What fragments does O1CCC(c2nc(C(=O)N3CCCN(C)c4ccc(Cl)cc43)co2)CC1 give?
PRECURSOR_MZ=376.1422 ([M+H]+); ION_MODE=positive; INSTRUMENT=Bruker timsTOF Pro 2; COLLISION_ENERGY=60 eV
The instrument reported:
- major: 167.0375
- moderate: 94.0654, 164.0266, 150.0552, 122.0606, 152.0712, 106.0655
